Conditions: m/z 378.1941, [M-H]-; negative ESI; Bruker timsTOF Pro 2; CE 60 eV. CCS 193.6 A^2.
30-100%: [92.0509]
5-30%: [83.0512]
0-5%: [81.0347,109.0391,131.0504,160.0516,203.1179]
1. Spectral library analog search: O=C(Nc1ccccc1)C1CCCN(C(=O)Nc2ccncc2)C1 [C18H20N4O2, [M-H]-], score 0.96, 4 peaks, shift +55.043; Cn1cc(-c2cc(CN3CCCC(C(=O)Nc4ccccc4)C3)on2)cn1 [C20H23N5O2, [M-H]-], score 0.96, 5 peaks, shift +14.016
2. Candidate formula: C21H25N5O2
3. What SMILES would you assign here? Cc1c(-c2cc(CN3CCCC(C(=O)Nc4ccccc4)C3)on2)cnn1C
4. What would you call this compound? 1-{[3-(1,5-dimethyl-1H-pyrazol-4-yl)-1,2-oxazol-5-yl]methyl}-N-phenylpiperidine-3-carboxamide
